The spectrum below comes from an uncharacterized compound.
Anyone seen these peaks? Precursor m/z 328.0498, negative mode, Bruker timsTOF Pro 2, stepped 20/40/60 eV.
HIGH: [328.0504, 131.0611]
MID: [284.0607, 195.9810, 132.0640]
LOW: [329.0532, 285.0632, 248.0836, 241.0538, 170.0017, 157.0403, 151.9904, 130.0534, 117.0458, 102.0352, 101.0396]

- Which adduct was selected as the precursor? [M-H]-
- Anyone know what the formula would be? C16H12ClN3O3
- Best-matching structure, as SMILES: O=C(Cc1n[nH]c2ccccc12)Nc1cc(Cl)cc(C(=O)O)c1
